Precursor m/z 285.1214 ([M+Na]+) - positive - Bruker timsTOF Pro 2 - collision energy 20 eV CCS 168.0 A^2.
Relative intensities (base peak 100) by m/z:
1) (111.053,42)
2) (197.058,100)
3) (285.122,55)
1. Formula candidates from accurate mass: C14H18N2O3 (+1.7 ppm), C12H20F2N2S (+2.5 ppm), C8H19N6O2P (+5.6 ppm), C9H18F4N2O2 (+6.6 ppm), C14H21ClF2 (+8.4 ppm); 13 CHNOPSFCl formulas within 10 ppm
2. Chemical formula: C14H18N2O3
3. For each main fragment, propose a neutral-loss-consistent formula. 197.058 C11H10NaO2+, 111.053 C3H8N2NaO+
4. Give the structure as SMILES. CN(CC(N)=O)C(=O)c1cc2c(cc1O)CCCC2
5. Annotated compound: 2-[1-(3-hydroxy-5,6,7,8-tetrahydronaphthalen-2-yl)-N-methylformamido]acetamide
